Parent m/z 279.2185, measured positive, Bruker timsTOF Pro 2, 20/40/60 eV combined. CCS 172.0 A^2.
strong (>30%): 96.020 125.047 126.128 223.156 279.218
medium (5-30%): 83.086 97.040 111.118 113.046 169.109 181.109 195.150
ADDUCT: [M+H]+
NEUTRAL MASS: 278.2107
FRAGMENTS: 223.156 C11H19N4O+; 181.109 C8H13N4O+; 169.109 C7H13N4O+; 126.128 C8H16N+; 125.047 C4H5N4O+; 113.046 C3H5N4O+; 96.020 C3H2N3O+; 83.086 C6H11+
FORMULA: C15H26N4O
SMILES: CC1(C)C(CNC(=O)c2cn(C(C)(C)C)nn2)C1(C)C
